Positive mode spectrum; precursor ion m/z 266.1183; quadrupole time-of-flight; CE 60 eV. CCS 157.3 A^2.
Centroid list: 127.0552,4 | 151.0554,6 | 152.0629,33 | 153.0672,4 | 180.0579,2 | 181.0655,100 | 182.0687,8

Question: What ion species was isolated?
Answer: [M+H]+
Question: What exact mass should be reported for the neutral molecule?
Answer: 265.1103
Question: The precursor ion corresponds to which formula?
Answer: C17H16NO2+
Question: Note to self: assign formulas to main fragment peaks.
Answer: 181.0655 C13H9O+; 152.0629 C12H8+; 151.0554 C12H7+
Question: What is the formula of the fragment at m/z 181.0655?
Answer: C13H9O+
Question: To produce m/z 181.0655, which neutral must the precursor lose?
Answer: C4H7NO
Question: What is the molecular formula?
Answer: C17H15NO2
Question: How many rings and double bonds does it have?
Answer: 11
Question: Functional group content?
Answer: amide, benzene ring
Question: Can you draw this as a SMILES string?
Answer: C=CCNC(=O)C1c2ccccc2Oc2ccccc21
